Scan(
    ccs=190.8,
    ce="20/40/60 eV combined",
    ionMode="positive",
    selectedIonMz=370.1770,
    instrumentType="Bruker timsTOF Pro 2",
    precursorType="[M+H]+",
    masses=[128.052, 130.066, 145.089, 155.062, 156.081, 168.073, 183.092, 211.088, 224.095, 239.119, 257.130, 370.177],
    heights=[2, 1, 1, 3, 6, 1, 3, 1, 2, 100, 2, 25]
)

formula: C20H23N3O4
smiles: CCc1ccc(-n2nc(C(=O)N3CCOC(C(=O)O)C3)c3c2CCC3)cc1
